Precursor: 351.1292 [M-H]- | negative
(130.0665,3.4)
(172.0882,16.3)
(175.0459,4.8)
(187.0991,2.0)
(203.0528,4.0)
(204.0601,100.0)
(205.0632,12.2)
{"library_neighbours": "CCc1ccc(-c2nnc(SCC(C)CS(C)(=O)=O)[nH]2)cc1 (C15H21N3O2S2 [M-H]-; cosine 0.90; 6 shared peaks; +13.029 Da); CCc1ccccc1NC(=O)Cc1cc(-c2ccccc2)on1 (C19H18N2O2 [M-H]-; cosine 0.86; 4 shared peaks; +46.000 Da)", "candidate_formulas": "C19H20N4OS (+2.0 ppm), C18H22ClFN2O2 (+3.1 ppm), C13H23Cl2FN6 (+5.5 ppm); 77 CHNOPSFCl formulas within 10 ppm", "formula": "C19H20N4OS", "fragments": "204.0601 C10H10N3S-; 172.0882 C10H10N3-; 130.0665 C9H8N-", "smiles": "CCc1ccc(-c2nnc(SC(Cc3ccccc3)C(N)=O)[nH]2)cc1", "instrument": "Bruker timsTOF Pro 2", "collision_energy": "40 eV", "ccs": "191.6"}
